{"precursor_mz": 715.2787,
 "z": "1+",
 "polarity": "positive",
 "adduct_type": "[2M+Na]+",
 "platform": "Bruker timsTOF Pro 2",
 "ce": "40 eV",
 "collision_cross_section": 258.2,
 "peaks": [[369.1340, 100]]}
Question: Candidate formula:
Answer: C17H19FN4O3
Question: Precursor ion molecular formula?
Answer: C34H38F2N8NaO6+
